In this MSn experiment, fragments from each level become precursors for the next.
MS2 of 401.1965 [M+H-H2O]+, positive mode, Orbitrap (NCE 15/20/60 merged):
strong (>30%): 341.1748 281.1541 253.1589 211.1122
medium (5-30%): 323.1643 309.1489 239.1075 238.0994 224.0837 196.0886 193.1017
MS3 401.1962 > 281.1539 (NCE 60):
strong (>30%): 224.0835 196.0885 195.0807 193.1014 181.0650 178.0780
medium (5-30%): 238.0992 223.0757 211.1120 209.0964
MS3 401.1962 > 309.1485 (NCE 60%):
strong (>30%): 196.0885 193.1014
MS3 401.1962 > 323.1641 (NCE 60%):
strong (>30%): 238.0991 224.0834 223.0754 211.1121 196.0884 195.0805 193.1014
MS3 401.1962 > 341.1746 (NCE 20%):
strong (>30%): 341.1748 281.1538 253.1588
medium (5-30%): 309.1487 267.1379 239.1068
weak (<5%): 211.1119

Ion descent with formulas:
C23H29O6+ -(C4H8O4)-> C19H21O2+
C23H29O6+ -(C3H8O3)-> C20H21O3+
C23H29O6+ -(C2H6O3)-> C21H23O3+
C23H29O6+ -(C2H4O2)-> C21H25O4+
1. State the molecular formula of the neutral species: C23H30O7
2. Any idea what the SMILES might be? COC(=O)C1(C)CCC(=O)C2(C)c3c(O)cc(C(C)C)cc3C(O)C(OC(C)=O)C12
